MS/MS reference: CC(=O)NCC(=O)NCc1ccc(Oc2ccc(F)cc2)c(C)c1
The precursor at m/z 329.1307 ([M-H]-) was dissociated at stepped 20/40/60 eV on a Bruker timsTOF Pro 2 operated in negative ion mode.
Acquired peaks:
111.025 183
134.061 68
201.072 172
287.121 999
329.130 408
